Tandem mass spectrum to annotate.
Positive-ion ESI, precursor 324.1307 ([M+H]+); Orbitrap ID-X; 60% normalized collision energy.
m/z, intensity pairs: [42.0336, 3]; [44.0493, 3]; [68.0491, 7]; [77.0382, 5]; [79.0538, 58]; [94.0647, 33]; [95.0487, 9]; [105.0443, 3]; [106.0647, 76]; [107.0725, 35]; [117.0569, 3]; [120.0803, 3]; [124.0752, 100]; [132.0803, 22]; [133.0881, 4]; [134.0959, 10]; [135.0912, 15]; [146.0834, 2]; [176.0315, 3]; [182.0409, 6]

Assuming [M+H]+, subtracting the adduct gives 324.1307 - 1.0073 = 323.1234 Da for the neutral.
Mass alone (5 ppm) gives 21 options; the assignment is C16H16F3N3O, error -3.5 ppm, RDBE 9.
Reading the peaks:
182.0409 C9H6F2NO+, loss of C7H11FN2
135.0912 C8H11N2+, loss of C8H6F3NO
134.0959 C9H12N+, loss of C7H5F3N2O
132.0803 C9H10N+, loss of C7H7F3N2O
107.0725 C7H9N+, loss of C9H8F3N2O
106.0647 C7H8N+, loss of C9H9F3N2O
94.0647 C6H8N+, loss of C10H9F3N2O
77.0382 C6H5+, loss of C10H12F3N3O
68.0491 C4H6N+, loss of C12H11F3N2O
Annotated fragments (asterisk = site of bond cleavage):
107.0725 *Cc1cccc(C)n1
106.0647 *Cc1cccc(C)n1
94.0647 *c1cccc(C)n1
68.0491 *CN1CC(*)C1
So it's Cc1cccc(CN2CC(Oc3ccnc(C(F)(F)F)c3)C2)n1, which fits C16H16F3N3O.
